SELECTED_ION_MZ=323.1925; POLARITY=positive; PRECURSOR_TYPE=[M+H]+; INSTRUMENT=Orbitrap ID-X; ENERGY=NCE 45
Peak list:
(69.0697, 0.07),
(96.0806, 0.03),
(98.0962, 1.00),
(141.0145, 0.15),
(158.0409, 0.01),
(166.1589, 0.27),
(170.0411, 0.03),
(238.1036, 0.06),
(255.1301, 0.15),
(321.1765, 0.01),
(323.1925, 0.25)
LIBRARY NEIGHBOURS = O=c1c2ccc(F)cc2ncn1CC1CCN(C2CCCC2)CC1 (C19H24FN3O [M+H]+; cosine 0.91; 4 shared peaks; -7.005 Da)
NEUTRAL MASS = 322.1857
CANDIDATE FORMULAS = C18H24F2N2O (-1.4 ppm), C15H31ClN2OS (+2.1 ppm), C14H31N2O2PS (+2.6 ppm), C15H25F3N2O2 (-4.9 ppm); 13 CHNOPSFCl formulas within 5 ppm
FORMULA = C18H24F2N2O
FRAGMENTS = 255.1301 C13H17F2N2O+, 166.1589 C11H20N+, 141.0145 C7H3F2O+, 98.0962 C6H12N+, 69.0697 C5H9+
SMILES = O=C(NCC1CCN(C2CCCC2)CC1)c1c(F)cccc1F
